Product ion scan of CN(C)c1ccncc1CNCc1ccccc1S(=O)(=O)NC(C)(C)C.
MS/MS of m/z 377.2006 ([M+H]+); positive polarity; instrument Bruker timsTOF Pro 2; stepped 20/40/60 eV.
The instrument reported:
tall [over 30%] | 135.092 377.201
medium [5 to 30%] | 123.092 137.107
short [up to 5%] | 92.050 107.061 108.068 108.081 119.061 182.027
CCS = 187.1
